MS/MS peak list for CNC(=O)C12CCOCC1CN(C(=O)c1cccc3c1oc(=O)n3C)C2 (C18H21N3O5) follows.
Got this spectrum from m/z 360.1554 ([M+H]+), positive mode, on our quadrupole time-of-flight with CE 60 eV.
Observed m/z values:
m/z 65.039;0.10 [C5H5+] / 92.050;0.12 [C6H6N+] / 93.034;0.07 [C6H5O+] / 97.066;0.03 [C6H9O+] / 120.045;1.00 [C7H6NO+] / 126.092;0.04 [C7H12NO+] / 148.041;0.22 [C8H6NO2+] / 176.035;0.69 [C9H6NO3+]
CCS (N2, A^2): 183.7
